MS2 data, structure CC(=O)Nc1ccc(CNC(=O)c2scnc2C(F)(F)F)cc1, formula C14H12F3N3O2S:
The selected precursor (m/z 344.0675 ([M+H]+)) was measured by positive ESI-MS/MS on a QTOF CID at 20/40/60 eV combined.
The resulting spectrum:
77.0392 36
94.0655 27 C6H8N+
106.0656 999 C7H8N+
136.0761 74 C8H10NO+
148.0760 432 C9H10NO+
CCS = 175.5
